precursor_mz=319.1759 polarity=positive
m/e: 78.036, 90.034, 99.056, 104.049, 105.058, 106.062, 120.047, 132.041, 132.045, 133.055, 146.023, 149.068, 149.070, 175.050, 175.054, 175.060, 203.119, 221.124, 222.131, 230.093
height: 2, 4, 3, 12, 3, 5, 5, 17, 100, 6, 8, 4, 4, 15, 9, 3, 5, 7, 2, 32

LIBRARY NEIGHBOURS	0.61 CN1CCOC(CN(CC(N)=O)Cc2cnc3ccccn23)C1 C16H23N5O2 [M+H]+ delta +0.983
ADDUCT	[M+H]+
FORMULA	C16H22N4O3
FRAGMENTS	230.093 C12H12N3O2+; 132.045 C8H6NO+; 104.049 C7H6N+
GROUPS	amide; alcohol; aniline nitrogen; benzene ring
SMILES	CCc1nnc(CNc2ccc(C(=O)NC(CC)CO)cc2)o1
INSTRUMENT	Bruker timsTOF Pro 2
COLLISION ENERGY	40 eV
CCS	187.4
